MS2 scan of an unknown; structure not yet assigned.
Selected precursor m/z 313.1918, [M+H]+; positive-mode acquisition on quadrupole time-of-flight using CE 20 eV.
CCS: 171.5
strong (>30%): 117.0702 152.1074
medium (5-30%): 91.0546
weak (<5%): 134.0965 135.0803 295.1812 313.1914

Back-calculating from [M+H]+, 313.1918 - 1.0073 yields a neutral mass of 312.1845 Da.
For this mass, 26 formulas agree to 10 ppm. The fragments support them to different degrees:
C16H25FN2O3 -1.3 ppm, 100%
C19H24N2O2 +2.4 ppm, 100%
C12H21FN8O +7.3 ppm, 100%
Equal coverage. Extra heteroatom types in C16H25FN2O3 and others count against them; C19H24N2O2 stands (+2.4 ppm, RDBE 9).
Assigned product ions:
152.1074 C9H14NO+, loss of C10H11NO
117.0702 C9H9+, loss of C10H16N2O2
91.0546 C7H7+, loss of C12H18N2O2; benzyl/tropylium
Possible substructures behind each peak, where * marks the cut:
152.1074 *NC(CO)Cc1ccccc1
117.0702 *CCCc1ccccc1
Everything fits O=C(NCCCc1ccccc1)NC(CO)Cc1ccccc1, a C19H24N2O2 molecule.
